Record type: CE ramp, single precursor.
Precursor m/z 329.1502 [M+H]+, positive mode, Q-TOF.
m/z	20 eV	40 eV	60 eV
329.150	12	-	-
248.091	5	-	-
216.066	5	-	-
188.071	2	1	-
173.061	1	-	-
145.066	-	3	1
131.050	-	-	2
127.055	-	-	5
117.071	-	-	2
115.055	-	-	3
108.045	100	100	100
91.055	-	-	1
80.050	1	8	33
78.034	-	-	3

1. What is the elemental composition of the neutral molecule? C18H20N2O4
2. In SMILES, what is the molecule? COC(=O)C1CN(C(=O)c2cccn2C)CC1c1ccc(O)cc1
